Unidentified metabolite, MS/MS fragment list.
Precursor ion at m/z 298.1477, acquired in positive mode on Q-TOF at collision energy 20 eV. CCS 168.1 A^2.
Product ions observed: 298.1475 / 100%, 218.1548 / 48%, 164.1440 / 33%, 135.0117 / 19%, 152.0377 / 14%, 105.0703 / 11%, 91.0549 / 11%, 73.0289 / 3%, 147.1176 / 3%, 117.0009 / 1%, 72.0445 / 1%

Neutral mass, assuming [M+H]+: 298.1477 - 1.0073 = 297.1404 Da.
formula_candidates=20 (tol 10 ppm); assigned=C15H23NO3S; error=+1.9 ppm; rdbe=5
Given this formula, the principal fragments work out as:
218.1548 C14H20NO+, loss of CH4O2S
164.1440 C11H18N+, loss of C4H6O3S
152.0377 C4H10NO3S+, loss of C11H14
135.0117 C4H7O3S+, loss of C11H17N
91.0549 C7H7+, loss of C8H17NO3S; benzyl/tropylium
This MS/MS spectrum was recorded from CC(C)(CNC(=O)CCS(C)(=O)=O)Cc1ccccc1, which has the formula C15H23NO3S.
